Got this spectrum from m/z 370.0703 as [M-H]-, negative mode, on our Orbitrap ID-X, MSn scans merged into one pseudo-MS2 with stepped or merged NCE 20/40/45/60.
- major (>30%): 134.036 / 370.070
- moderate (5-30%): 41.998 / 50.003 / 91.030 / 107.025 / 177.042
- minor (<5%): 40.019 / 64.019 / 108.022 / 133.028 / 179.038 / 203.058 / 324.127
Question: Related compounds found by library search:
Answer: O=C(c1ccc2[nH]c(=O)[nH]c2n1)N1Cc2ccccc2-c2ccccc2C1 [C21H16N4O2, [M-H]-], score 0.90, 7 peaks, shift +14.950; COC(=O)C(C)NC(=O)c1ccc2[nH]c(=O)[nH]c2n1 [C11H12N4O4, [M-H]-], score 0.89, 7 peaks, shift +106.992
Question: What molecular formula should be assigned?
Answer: C17H14ClN5O3
Question: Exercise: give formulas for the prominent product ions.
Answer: 134.036 C6H4N3O-, 107.025 C5H3N2O-, 41.998 CNO-
Question: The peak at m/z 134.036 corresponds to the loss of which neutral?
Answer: C11H9ClN2O2
Question: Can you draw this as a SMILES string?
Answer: O=C(NC1CCN(c2cccc(Cl)c2)C1=O)c1ccc2[nH]c(=O)[nH]c2n1
